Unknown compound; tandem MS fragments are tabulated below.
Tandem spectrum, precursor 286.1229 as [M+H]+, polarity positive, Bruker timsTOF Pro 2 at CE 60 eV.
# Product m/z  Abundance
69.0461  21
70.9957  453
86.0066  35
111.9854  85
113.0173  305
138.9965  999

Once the [M+H]+ adduct is accounted for, M = 286.1229 - 1.0073 = 285.1156 Da.
Only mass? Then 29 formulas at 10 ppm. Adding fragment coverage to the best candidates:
C10H24NO4PS -2.6 ppm, 94%
C12H19N3O3S +3.2 ppm, 100%
C10H16FN7S -5.5 ppm, 100%
C9H17F2N3O5 +7.0 ppm, 100%
C14H20ClNO3 +8.6 ppm, 69%
Explained-intensity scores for C12H19N3O3S and C10H16FN7S are indistinguishable; the molecular formula is C12H19N3O3S (+3.2 ppm, RDBE 5).
Explaining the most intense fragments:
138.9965 C5H3N2OS+, loss of C7H17NO2
113.0173 C4H5N2S+, loss of C8H15NO3
111.9854 C4H2NOS+, loss of C8H18N2O2
86.0066 C3H4NS+, loss of C9H16N2O3
Which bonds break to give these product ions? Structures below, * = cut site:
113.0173 *Cc1csc(N*)n1
86.0066 *c1csc(*)n1
Candidate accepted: CCOC(=O)Cc1csc(NC(=O)N(C)C(C)C)n1, C12H19N3O3S.
